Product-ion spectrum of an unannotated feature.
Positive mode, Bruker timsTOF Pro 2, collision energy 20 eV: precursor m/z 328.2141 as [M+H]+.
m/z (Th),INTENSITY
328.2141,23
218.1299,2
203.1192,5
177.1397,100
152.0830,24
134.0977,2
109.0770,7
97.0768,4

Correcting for [M+H]+, the parent compound comes out at 328.2141 - 1.0073 = 327.2068 Da.
Within 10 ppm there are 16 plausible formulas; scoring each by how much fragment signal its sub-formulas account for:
C15H26FN5O2 -0.7 ppm, 95%
C16H30N3O2P -2.3 ppm, 95%
C18H25N5O +2.8 ppm, 100%
C17H30ClN3O -2.8 ppm, 95%
C15H29N5OS -7.5 ppm, 95%
Given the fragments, C18H25N5O is the most plausible formula (+2.8 ppm; RDBE 9).
Major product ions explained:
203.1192 C12H15N2O+, loss of C6H11N3
177.1397 C11H17N2+, loss of C7H9N3O
152.0830 C7H10N3O+, loss of C11H16N2
109.0770 C6H9N2+, loss of C12H17N3O
97.0768 C5H9N2+, loss of C13H17N3O
Explained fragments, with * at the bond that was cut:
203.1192 *C(=O)N1CCN(c2ccccc2C)CC1
177.1397 *N1CCN(c2ccccc2C)CC1
152.0830 *C(=O)NCc1cc(C)nn1C
109.0770 *Cc1cc(C)nn1C
The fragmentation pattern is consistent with Cc1cc(CNC(=O)N2CCN(c3ccccc3C)CC2)n(C)n1, formula C18H25N5O.
